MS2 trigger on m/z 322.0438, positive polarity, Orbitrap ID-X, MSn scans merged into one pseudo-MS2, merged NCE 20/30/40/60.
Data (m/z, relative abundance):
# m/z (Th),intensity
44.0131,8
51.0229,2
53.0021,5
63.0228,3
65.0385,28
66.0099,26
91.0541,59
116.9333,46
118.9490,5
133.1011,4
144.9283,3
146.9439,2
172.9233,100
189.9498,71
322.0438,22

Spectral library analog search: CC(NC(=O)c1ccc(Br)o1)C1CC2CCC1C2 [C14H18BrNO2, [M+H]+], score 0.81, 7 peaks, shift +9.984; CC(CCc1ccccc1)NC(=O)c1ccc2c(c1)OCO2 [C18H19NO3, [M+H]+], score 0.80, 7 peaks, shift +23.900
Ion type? [M+H]+
Provide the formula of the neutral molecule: C15H16BrNO2
Deduce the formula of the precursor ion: C15H17BrNO2+
Structure, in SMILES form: CC(CCc1ccccc1)NC(=O)c1ccc(Br)o1
